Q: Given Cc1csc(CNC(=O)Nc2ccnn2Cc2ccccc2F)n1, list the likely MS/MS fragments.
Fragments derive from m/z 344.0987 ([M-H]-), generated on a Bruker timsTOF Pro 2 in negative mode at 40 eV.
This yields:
[170.0722,1.00 [C10H8N3-]|142.0666,0.28 [C10H8N-]|140.0507,0.24 [C10H6N-]|168.0565,0.17 [C10H6N3-]|116.0510,0.08|98.0073,0.04 [C4H4NS-]|141.0454,0.02]
